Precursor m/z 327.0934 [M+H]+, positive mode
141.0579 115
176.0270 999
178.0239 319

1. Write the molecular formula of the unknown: C15H19ClN2O2S
2. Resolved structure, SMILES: CC(C)S(=O)(=O)CCNCc1ccc(Cl)c2cccnc12
3. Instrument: Bruker timsTOF Pro 2
4. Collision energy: 40 eV
5. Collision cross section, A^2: 168.7
